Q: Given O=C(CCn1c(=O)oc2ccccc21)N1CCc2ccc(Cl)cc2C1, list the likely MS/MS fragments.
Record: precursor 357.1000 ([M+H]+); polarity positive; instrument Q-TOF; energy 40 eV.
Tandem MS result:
77.039	7
104.050	4
136.040	10
139.032	2
148.040	100
168.058	13
190.051	6
222.069	12
Ion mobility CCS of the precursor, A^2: 186.4
